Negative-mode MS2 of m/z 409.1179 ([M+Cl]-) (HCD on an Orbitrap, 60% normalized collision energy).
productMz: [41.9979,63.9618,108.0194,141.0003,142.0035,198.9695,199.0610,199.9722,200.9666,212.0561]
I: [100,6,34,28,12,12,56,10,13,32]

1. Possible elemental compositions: C20H18N6O2 (-1.7 ppm), C20H20F6 (+4.2 ppm), C17H19FN6O3 (-4.7 ppm); 54 CHNOPSFCl formulas within 5 ppm
2. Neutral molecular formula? C20H18N6O2
3. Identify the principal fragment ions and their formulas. 41.9979 CNO-
4. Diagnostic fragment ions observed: 41.9979 = cyanate
5. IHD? 15
6. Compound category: Anilides
7. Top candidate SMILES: N(C(=O)Cn1cnc(-c2noc(-c3ccncc3)n2)c1)c1cc(C)ccc1C
